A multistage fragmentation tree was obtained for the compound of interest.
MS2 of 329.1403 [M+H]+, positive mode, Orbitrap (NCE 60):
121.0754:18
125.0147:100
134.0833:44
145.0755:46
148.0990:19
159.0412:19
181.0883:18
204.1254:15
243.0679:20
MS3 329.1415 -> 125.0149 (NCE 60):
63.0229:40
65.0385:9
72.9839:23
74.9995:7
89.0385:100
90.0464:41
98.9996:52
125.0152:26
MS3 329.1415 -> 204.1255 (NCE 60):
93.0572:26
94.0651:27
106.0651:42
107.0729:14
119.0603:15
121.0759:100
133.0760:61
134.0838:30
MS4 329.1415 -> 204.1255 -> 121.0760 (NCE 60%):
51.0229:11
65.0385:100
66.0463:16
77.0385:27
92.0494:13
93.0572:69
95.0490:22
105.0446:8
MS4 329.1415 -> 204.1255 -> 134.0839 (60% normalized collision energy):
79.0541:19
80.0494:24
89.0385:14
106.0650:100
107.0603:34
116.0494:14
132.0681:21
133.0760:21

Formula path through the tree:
C19H22ClN2O+ -(C7H6Cl)-> C12H16N2O+ -(C5H7O)-> C7H9N2+
C19H22ClN2O+ -(C7H6Cl)-> C12H16N2O+ -(C4H6O)-> C8H10N2+
Neutral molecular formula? C19H21ClN2O. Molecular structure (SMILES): CC1CCN(c2cc(N)cc(C(=O)c3ccc(Cl)cc3)c2)CC1.
